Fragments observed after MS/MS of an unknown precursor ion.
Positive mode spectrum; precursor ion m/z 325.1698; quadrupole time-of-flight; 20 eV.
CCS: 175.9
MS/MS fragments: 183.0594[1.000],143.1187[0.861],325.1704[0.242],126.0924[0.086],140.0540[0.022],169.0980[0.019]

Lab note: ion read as [M+H]+, so M = 325.1698 - 1.0073 = 324.1625 Da.
For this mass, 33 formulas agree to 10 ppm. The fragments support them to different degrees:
C15H24N4O2S +1.6 ppm, 100%
C10H19F3N8O -2.7 ppm, 99%
C12H22F2N4O4 +5.0 ppm, 100%
C17H25ClN2O2 +6.4 ppm, 99%
Fragment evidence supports C15H24N4O2S and C12H22F2N4O4 equally; accepted formula C15H24N4O2S at +1.6 ppm with RDBE 6.
Explaining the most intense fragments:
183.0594 C8H11N2OS+, loss of C7H14N2O
143.1187 C7H15N2O+, loss of C8H10N2OS
126.0924 C7H12NO+, loss of C8H13N3OS
Here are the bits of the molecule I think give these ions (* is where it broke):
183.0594 *C(=O)NCCc1csc(CC)n1
143.1187 *N1CCCC(CC(N)=O)C1
These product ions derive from CCc1nc(CCNC(=O)N2CCCC(CC(N)=O)C2)cs1, molecular formula C15H24N4O2S.
